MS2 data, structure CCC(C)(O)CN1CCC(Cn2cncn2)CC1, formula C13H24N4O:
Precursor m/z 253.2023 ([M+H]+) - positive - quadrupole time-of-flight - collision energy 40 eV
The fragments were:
1) 79.0549 13%
2) 81.0707 20%
3) 82.0659 7%
4) 96.0816 22%
5) 98.0972 35%
6) 108.0815 12%
7) 109.0889 9%
8) 110.0975 22%
9) 122.0971 73%
10) 124.1124 16%
11) 136.0879 20%
12) 136.1135 29%
13) 137.1203 24%
14) 150.1028 7%
15) 166.1597 100%
16) 179.1301 13%
17) 184.1705 10%
18) 191.1296 12%
19) 205.1452 21%
20) 235.1922 32%
